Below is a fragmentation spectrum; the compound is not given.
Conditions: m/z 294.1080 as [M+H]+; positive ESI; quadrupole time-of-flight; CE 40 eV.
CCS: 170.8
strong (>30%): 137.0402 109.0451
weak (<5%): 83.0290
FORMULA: C14H16FN3OS
SMILES: Cc1cc(C(=O)Nc2nc(C(C)(C)C)ns2)ccc1F
